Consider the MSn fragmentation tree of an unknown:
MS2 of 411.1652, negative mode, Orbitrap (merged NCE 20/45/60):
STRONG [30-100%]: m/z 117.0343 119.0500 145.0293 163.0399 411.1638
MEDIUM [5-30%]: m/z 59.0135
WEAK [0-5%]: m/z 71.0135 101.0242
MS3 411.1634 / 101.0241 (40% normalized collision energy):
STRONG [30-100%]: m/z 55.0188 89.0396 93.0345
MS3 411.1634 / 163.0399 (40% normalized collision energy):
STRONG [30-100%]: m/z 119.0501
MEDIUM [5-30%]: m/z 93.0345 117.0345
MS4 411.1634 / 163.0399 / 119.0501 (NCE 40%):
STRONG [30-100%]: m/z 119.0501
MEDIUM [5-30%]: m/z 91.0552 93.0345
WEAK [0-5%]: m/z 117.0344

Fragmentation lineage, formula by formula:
C20H27O9-, minus C16H22O6 gives C4H5O3-
C20H27O9-, minus C11H20O6 gives C9H7O3-, minus CO2 gives C8H7O-
ADDUCT: [M-H]-
FORMULA: C20H28O9
CLASS: Fatty acyl glycosides
SMILES: CC(CC(C)OC1OC(CO)C(O)C(O)C1O)OC(=O)C=Cc1ccc(O)cc1
REPORTED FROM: Vaccinium myrtillus
